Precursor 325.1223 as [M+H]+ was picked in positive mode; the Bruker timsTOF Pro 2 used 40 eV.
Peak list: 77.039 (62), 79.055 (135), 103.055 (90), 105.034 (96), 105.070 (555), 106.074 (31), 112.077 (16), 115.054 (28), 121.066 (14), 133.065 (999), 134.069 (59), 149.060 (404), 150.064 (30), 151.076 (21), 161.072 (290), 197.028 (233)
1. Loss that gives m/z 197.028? C6H12N2O
2. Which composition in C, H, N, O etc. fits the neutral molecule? C15H20N2O4S
3. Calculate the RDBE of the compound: 7
4. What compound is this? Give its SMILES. CC1NC(=O)CCC1NS(=O)(=O)c1ccc2c(c1)CCCO2
